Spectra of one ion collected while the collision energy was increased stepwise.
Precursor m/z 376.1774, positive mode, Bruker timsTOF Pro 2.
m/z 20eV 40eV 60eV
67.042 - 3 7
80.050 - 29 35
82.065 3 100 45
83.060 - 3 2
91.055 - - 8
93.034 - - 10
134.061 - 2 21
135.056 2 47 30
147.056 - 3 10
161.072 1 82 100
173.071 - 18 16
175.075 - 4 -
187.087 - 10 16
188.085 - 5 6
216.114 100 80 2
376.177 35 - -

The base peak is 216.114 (C12H14N3O+) when the collision energy is low and 161.072 (C9H9N2O+) when it is high.
Which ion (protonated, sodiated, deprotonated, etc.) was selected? [M+H]+
Base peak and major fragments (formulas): 216.114 C12H14N3O+; 187.087 C11H11N2O+; 173.071 C10H9N2O+; 161.072 C9H9N2O+; 147.056 C8H7N2O+; 135.056 C7H7N2O+; 82.065 C5H8N+; 80.050 C5H6N+
Proposed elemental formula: C21H21N5O2
Give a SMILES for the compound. c1cc(-c2noc(CN3CCN(c4nc5ccccc5o4)CC3)n2)ccc1C
